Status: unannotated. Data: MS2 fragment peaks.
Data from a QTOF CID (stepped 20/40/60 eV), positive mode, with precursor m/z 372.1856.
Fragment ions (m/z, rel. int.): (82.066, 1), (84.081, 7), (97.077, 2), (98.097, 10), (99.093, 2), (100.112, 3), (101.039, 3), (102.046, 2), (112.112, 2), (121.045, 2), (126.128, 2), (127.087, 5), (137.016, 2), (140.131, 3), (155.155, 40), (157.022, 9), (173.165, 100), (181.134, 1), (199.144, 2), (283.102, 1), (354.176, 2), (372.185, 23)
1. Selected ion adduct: [M+H]+
2. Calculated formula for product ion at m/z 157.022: C8H7ClF+
3. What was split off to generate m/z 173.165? C9H7ClFNO
4. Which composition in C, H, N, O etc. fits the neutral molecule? C18H27ClFN3O2
5. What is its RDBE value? 6
6. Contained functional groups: alcohol; tertiary amine; urea; benzene ring; piperazine; aryl fluoride; aryl chloride
7. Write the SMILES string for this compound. CC(NC(=O)N1CCN(CC(C)(C)O)C(C)C1)c1c(F)cccc1Cl
